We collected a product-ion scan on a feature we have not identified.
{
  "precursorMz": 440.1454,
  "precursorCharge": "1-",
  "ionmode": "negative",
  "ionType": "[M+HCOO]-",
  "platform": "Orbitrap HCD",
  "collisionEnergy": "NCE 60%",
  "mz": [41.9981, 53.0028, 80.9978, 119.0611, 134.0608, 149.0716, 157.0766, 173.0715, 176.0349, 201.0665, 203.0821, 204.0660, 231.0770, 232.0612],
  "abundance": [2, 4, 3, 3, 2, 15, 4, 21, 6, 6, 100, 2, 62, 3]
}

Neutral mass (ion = [M+HCOO]-): 440.1454 - 44.9982 = 395.1472 Da.
The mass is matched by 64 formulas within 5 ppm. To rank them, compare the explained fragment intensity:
C16H22ClN7O3 -0.2 ppm, 100%
C15H22N7O4P +0.3 ppm, 100%
C14H18FN9O4 +1.6 ppm, 100%
C19H23F2N3O2S -1.8 ppm, 100%
C21H21N3O5 -2.3 ppm, 100%
Equal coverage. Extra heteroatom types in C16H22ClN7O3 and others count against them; C21H21N3O5 stands (-2.3 ppm, RDBE 13).
Which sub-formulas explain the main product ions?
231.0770 C12H11N2O3-, loss of C10H11NO4
203.0821 C11H11N2O2-, loss of C11H11NO5
201.0665 C11H9N2O2-, loss of C11H13NO5
176.0349 C9H6NO3-, loss of C13H16N2O4
173.0715 C10H9N2O-, loss of C12H13NO6
157.0766 C10H9N2-, loss of C12H13NO7
149.0716 C8H9N2O-, loss of C14H13NO6
Bond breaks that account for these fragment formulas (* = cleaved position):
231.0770 *C(=O)CC(*)C(=O)Nc1cnc2c(c1)COCC2
176.0349 *C(=O)N(*)c1ccc2c(c1)OCCO2
149.0716 *Nc1cnc2c(c1)COCC2
Correct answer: O=C(Nc1cnc2c(c1)COCC2)C1CC(=O)N(c2ccc3c(c2)OCCO3)C1 with formula C21H21N3O5
